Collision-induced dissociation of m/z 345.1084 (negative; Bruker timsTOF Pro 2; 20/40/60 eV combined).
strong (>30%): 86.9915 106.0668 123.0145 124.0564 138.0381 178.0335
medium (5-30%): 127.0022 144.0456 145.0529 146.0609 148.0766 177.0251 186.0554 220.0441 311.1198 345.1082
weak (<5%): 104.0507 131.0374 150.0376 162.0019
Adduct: [M-H]-
Formula: C18H19FN2O2S
Smiles: Cc1ccc(NC(=O)CSCC(=O)N(C)c2ccccc2F)cc1
